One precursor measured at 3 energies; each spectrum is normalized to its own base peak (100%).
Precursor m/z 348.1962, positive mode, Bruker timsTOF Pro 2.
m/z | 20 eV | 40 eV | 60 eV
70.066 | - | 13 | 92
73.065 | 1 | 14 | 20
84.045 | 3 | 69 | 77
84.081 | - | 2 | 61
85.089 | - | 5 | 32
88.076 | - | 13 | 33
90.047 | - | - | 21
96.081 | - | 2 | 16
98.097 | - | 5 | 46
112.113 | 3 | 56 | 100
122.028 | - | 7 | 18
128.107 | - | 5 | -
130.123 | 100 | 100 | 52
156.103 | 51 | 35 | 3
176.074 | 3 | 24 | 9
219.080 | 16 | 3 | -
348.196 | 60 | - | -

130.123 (C7H16NO+) rules the low-energy spectrum, and 112.113 (C7H14N+) rules the high-energy one.
{"adduct": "[M+H]+", "fragments": "219.080 C8H15N2O3S+, 176.074 C7H14NO2S+, 156.103 C8H14NO2+, 130.123 C7H16NO+, 122.028 C3H8NO2S+, 112.113 C7H14N+, 98.097 C6H12N+, 96.081 C6H10N+", "formula": "C15H29N3O4S", "smiles": "O1C(C)CN(C(=O)NCC2CCN(S(C)(=O)=O)CC2)CC1CC"}
